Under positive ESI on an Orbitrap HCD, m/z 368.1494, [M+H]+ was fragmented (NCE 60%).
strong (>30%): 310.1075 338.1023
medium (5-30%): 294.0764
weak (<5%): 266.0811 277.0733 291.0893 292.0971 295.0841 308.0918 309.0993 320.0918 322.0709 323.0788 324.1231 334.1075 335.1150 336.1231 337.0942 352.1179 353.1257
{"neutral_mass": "367.1420", "precursor_ion": "C21H22NO5+", "fragments": "338.1023 C19H16NO5+; 324.1231 C19H18NO4+; 323.0788 C18H13NO5+; 310.1075 C18H16NO4+; 295.0841 C17H13NO4+; 294.0764 C17H12NO4+", "formula": "C21H21NO5", "class": "Isoquinolines and derivatives", "groups": "methoxy, benzene ring, pyridine", "smiles": "c1cc2cc3n(c(=O)c2c(OC)c1OC)CCc1cc(OC)c(OC)cc1-3", "name": "Oxypalmatine", "main_family": "Menispermaceae"}
